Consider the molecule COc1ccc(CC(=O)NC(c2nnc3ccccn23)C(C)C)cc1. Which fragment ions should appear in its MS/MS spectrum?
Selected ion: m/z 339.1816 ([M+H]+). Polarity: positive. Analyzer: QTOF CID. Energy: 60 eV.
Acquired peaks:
72.081:12[C4H10N+] 77.039:6[C6H5+] 78.034:7[C5H4N+] 91.054:5[C7H7+] 93.045:52 120.056:100[C6H6N3+] 121.065:57[C8H9O+] 174.103:6[C10H12N3+]
